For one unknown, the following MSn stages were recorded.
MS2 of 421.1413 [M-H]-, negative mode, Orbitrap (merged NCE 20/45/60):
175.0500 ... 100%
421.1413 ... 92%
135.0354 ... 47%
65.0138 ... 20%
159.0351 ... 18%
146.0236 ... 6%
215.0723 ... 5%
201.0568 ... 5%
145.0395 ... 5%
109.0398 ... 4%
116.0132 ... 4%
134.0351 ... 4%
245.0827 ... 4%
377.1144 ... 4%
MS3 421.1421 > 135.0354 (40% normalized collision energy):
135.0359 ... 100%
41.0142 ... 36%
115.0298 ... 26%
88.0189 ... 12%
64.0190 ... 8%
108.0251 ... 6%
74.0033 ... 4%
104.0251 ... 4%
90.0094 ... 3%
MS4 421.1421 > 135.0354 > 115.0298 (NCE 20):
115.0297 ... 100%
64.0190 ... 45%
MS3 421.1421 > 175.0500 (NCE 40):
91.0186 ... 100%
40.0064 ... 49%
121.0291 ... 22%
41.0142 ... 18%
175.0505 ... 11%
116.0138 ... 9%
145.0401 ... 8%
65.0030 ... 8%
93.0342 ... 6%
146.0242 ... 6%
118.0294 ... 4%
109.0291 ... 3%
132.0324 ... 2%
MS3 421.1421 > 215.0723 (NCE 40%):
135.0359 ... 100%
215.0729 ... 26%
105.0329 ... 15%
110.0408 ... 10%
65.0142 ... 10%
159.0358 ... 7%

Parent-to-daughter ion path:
C21H18FN6O3- -(C14H13FNO2)-> C7H5N5O-
Which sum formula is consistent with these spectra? C21H19FN6O3
Please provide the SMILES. OCCNc1nc(NCc2ccc3c(c2)OCO3)nc2c1cnn2-c1ccc(F)cc1
